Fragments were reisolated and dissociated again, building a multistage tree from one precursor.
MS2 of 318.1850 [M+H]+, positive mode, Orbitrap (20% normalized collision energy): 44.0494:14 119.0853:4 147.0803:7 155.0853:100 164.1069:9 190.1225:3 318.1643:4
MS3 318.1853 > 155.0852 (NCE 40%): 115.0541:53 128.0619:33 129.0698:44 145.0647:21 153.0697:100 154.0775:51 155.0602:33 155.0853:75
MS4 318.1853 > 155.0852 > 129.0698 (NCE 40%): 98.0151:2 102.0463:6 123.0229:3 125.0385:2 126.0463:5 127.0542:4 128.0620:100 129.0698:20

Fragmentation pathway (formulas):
C22H24NO+ -(C10H13NO)-> C12H11+ -(C2H2)-> C10H9+
formula: C22H23NO
name: (R)-N-(1-(naphthalen-1-yl)ethyl)-3-(m-tolyl)propanamide
smiles: Cc1cccc(CCC(=O)NC(C)c2cccc3ccccc23)c1
